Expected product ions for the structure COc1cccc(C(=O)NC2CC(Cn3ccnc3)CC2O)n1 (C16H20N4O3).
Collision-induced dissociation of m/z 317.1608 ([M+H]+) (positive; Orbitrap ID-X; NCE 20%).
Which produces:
strong (>30%): 317.1610 [C16H21N4O3+]
medium (5-30%): 231.1131 [C13H15N2O2+] 249.1236 [C13H17N2O3+] 153.0659 [C7H9N2O2+] 69.0447 [C3H5N2+] 154.0500
weak (<5%): 97.0647 [C6H9O+] 126.0551 [C6H8NO2+]
